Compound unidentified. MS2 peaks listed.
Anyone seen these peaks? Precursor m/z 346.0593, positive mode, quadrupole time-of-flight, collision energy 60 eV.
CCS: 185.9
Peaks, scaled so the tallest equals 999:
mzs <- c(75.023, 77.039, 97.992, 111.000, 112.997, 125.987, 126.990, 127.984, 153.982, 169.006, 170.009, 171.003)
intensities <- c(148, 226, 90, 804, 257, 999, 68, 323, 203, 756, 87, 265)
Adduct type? [M+H]+. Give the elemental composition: C16H12ClN3O4. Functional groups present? amide, methoxy, benzene ring, aryl chloride. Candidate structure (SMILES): c1(NC(=O)c2ccc(Cl)cc2OC)cccc(-c2noc(=O)[nH]2)c1.
